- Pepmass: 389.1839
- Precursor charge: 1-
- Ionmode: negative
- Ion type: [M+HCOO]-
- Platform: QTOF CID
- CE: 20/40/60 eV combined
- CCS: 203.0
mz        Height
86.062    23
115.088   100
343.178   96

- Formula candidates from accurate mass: C18H24N4O3 (+2.5 ppm), C15H28N4O3S (-7.3 ppm), C15H25F5N2O (-8.7 ppm); 41 CHNOPSFCl formulas within 10 ppm
- Molecular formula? C18H24N4O3
- Which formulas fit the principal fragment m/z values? 343.178 C18H23N4O3-; 115.088 C5H11N2O-; 86.062 C4H8NO-
- double_bond_equivalents: 9
- Canonical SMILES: Cc1ccc(-c2nc(CCNC(=O)NCC(C)(C)C(N)=O)co2)cc1
- So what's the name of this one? 2,2-dimethyl-3-[({2-[2-(4-methylphenyl)-1,3-oxazol-4-yl]ethyl}carbamoyl)amino]propanamide
